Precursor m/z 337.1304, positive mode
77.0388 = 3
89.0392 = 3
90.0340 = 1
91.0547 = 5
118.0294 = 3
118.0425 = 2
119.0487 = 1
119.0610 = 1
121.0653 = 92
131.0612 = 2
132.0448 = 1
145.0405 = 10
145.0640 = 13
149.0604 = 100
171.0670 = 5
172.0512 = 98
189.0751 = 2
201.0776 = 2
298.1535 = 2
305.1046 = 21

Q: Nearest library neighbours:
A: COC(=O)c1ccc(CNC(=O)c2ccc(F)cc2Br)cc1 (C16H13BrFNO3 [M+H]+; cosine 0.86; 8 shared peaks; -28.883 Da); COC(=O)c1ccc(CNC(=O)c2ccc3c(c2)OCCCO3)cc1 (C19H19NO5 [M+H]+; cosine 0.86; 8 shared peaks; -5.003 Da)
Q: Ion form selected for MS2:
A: [M+H]+
Q: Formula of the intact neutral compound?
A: C18H16N4O3
Q: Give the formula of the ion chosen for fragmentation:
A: C18H17N4O3+
Q: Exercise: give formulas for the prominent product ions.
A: 305.1046 C17H13N4O2+, 172.0512 C9H6N3O+, 171.0670 C9H7N4+, 149.0604 C9H9O2+, 121.0653 C8H9O+, 91.0547 C7H7+, 89.0392 C7H5+, 77.0388 C6H5+
Q: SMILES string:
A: COC(=O)c1ccc(CNC(=O)c2ccc(-n3cncn3)cc2)cc1
Q: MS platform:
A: Bruker timsTOF Pro 2
Q: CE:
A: 40 eV
Q: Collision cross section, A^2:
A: 187.8
